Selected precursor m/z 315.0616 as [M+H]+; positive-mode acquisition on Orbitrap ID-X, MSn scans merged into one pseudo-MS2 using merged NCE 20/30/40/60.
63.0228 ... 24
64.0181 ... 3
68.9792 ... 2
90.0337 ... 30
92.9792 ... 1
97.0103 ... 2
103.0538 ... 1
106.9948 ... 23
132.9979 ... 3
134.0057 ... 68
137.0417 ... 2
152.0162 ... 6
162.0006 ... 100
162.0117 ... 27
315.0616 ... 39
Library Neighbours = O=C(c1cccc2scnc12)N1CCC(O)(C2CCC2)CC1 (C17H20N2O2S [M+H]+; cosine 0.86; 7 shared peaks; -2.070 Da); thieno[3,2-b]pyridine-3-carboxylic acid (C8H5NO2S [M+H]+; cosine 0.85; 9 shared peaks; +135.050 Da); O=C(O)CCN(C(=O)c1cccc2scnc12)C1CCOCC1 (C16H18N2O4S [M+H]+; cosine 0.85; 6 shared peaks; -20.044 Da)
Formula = C16H14N2OS2
Fragments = 162.0006 C8H4NOS+; 134.0057 C7H4NS+; 106.9948 C6H3S+
Groups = amide, benzene ring, pyrrolidine, thiophene, thiazole
Smiles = O=C(c1ccc2ncsc2c1)N1CCC(c2ccsc2)C1
